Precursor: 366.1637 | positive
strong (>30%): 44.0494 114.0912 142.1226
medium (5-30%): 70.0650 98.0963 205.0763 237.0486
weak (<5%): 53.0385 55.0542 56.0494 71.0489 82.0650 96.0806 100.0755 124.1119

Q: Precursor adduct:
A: [M+H]+
Q: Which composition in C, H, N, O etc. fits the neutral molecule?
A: C21H23N3OS
Q: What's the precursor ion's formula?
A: C21H24N3OS+
Q: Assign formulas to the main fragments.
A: 205.0763 C14H9N2+; 142.1226 C8H16NO+; 114.0912 C6H12NO+; 98.0963 C6H12N+; 44.0494 C2H6N+
Q: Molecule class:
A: Organoheterocyclic compounds > Benzothiazines > Phenothiazines
Q: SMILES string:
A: C(CCN1CCC(O)CC1)N1c2ccccc2Sc2ccc(C#N)cc21
Q: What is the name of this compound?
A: periciazine
Q: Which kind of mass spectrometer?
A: Orbitrap ID-X
Q: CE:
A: 60% (normalized)
